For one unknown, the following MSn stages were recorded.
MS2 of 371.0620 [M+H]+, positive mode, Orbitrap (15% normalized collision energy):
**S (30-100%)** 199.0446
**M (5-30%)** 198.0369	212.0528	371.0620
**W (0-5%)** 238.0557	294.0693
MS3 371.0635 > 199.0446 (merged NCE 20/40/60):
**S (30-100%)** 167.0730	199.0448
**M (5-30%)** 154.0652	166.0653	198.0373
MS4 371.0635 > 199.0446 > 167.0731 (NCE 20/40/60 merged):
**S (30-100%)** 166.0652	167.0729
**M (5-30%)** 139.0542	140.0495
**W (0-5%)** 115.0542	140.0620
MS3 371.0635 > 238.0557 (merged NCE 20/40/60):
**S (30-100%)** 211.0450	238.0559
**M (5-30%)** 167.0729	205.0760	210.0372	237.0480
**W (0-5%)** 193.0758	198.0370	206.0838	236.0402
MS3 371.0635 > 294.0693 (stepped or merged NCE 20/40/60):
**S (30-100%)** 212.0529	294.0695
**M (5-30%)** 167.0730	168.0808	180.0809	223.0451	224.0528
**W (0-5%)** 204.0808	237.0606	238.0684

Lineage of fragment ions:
C17H15N4O2S2+ -(CH3NOS)-> C16H12N3OS+
Formula: C17H14N4O2S2
Smiles: NC(=O)CSc1nnc(CN2c3ccccc3Sc3ccccc32)o1
